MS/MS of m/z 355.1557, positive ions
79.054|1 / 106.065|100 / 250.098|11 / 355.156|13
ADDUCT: [M+H]+
NEUTRAL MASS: 354.1481
CANDIDATE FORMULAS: C22H18N4O (+1.0 ppm), C14H19F5N4O (+1.5 ppm), C19H19FN4O2 (-2.2 ppm), C12H24FN4O5P (+4.5 ppm); 36 CHNOPSFCl formulas within 5 ppm
FORMULA: C22H18N4O
PRECURSOR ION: C22H19N4O+
RDBE: 16
SMILES: O=C(NCCc1ccncc1)c1cc(-c2ccccn2)nc2ccccc12
NAME: 2-(pyridin-2-yl)-N-[2-(pyridin-4-yl)ethyl]quinoline-4-carboxamide
INSTRUMENT: Orbitrap ID-X
COLLISION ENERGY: NCE 20/30/60 merged
